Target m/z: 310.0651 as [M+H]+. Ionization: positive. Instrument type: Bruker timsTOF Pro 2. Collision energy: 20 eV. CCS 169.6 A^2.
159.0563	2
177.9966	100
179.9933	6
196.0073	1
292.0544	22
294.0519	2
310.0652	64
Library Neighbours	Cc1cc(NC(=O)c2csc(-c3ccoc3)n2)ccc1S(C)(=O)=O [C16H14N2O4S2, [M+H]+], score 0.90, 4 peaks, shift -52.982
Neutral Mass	309.0572
Formula	C16H11N3O2S
Smiles	O=C(Nc1cccc2[nH]ccc12)c1csc(-c2ccco2)n1
